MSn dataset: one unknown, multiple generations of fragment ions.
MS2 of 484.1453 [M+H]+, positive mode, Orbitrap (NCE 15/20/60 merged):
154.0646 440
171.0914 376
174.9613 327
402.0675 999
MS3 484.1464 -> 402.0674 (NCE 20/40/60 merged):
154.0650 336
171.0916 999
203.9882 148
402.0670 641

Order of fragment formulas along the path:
C25H27ClN3O3S+ -(C6H10)-> C19H17ClN3O3S+
Formula: C25H26ClN3O3S
Smiles: O=C(CN(C1CCCCC1)S(=O)(=O)c1ccc(Cl)cc1)NN=Cc1cccc2ccccc12
